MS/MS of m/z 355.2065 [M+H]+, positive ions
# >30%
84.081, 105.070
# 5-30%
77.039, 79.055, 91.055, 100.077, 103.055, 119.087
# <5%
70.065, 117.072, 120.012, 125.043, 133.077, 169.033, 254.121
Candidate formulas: C16H35O4PS (-0.4 ppm), C17H35ClO3S (-0.9 ppm), C15H31FN2O4S (+1.0 ppm), C17H33Cl2FN2 (-3.6 ppm), C18H30N2O3S (+4.3 ppm); 41 CHNOPSFCl formulas within 10 ppm
Composition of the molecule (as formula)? C18H30N2O3S
Top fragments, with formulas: 105.070 C8H9+, 103.055 C8H7+, 84.081 C5H10N+
Predicted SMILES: CCN(CCS(=O)(=O)c1cc(C)ccc1C)CC(=O)NC(C)(C)C
Instrument: Bruker timsTOF Pro 2
Which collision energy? 60 eV
